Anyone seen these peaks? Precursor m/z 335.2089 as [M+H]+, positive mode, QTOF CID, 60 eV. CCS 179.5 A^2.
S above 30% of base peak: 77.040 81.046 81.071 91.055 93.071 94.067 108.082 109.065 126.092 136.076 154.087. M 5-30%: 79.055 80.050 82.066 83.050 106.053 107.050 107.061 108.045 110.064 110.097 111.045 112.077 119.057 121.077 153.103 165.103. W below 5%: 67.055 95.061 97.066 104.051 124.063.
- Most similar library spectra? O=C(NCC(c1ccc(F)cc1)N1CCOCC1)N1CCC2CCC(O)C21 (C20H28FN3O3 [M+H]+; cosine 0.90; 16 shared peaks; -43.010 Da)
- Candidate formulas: C10H26N10OS (+1.3 ppm), C17H26N4O3 (+3.4 ppm), C12H27ClN8O (+5.9 ppm), C14H30N4O3S (-6.7 ppm); 20 CHNOPSFCl formulas within 10 ppm
- Composition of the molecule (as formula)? C17H26N4O3
- Report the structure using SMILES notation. C1CC2CCN(C(=O)NCC3CCCOC3c3cn[nH]c3)C2C1O
